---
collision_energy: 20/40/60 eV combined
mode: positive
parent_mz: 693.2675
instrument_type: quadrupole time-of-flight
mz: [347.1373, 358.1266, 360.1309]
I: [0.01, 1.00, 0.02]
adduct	[2M+Na]+
formula	C18H17N5O2
